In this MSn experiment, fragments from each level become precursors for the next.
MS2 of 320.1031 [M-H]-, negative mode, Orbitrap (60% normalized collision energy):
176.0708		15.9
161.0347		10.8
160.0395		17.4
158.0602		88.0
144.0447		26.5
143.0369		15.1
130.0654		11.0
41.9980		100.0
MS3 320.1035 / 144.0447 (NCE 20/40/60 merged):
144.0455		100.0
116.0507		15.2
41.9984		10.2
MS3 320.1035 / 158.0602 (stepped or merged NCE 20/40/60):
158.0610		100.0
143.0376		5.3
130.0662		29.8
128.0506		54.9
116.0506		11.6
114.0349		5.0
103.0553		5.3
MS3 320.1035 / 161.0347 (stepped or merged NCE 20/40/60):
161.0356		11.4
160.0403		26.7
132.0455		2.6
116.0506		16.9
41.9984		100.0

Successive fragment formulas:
C18H14N3O3-, minus C9H8N2O2 gives C9H6NO-
C18H14N3O3-, minus C8H6N2O2 gives C10H8NO-
C18H14N3O3-, minus C10H9NO gives C8H5N2O2-
Question: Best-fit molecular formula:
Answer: C18H15N3O3
Question: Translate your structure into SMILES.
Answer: c1cccc2c(C(=O)Nc3ccc(C(N)=O)cc3)cc(=O)n(C)c12
